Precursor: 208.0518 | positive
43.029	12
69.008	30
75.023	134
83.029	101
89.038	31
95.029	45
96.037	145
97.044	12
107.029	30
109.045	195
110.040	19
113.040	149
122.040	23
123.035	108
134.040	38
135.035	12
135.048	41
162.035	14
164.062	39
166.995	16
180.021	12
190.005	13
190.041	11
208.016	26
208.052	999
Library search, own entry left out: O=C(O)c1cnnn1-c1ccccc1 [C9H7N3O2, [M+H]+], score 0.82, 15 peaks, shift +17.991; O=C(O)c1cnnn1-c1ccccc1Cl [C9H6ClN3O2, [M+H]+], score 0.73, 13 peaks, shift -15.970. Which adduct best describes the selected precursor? [M+H]+. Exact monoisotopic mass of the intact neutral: 207.0444. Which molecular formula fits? C9H6FN3O2. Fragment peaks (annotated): 164.062 C8H7FN3+, 109.045 C7H6F+, 96.037 C6H5F+, 95.029 C6H4F+, 75.023 C6H3+. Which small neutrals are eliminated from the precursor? CO2 (carbon dioxide) to 164.062. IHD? 8. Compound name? 1-(3-fluorophenyl)-1H-1,2,3-triazole-5-carboxylic acid. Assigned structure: O=C(O)c1cnnn1-c1cccc(F)c1. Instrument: Orbitrap ID-X. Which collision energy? NCE 20/45/60 merged.
